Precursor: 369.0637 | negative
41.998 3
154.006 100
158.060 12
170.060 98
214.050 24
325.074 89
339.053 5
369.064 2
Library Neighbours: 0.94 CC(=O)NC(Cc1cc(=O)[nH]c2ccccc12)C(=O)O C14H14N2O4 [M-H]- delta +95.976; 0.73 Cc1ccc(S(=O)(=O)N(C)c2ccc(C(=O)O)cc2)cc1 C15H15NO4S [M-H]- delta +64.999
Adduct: [M-H]-
Formula: C19H15ClN2O4
Neutral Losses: CO2 (carbon dioxide) to 325.074
Diagnostic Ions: 41.998 = cyanate
Class: Benzene and substituted derivatives / Benzoic acids and derivatives
Smiles: O=C(NC(Cc1cc(=O)[nH]c2ccccc12)C(=O)O)c1ccc(Cl)cc1
Name: rebamipide
Instrument: Orbitrap ID-X
Collision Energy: NCE 20%
